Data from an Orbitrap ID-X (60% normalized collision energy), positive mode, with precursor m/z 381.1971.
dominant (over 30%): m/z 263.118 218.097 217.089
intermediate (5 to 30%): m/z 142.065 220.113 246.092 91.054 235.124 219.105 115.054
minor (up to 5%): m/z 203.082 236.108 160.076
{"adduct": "[M+H]+", "fragments": "263.118 C17H15N2O+; 218.097 C16H12N+; 217.089 C16H11N+", "formula": "C26H24N2O", "smiles": "CCC(NC(=O)c1c(C)c(-c2ccccc2)nc2ccccc12)c1ccccc1"}
